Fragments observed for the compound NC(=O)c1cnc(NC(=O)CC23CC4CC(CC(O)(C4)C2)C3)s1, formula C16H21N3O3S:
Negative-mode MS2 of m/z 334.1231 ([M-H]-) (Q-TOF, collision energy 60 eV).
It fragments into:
71.991  2, 97.994  5, 99.002  37, 99.986  2, 114.997  8, 141.000  13, 142.009  13, 233.131  100, 264.107  3, 334.125  4
CCS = 184.0
